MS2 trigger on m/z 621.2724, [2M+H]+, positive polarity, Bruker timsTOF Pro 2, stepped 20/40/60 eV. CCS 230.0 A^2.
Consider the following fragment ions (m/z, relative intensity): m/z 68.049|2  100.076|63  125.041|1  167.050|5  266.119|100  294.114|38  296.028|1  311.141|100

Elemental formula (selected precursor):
C30H39F2N4O8+
Write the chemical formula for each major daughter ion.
311.141 C15H20FN2O4+; 294.114 C15H17FNO4+; 266.119 C14H17FNO3+; 167.050 C9H8FO2+; 100.076 C5H10NO+
Neutral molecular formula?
C15H19FN2O4
Q: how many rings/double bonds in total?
7
Functional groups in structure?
amide; methoxy; benzene ring; pyrrolidine; aryl fluoride
What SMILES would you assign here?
COC1CC(C(N)=O)N(C(=O)CCOc2ccccc2F)C1
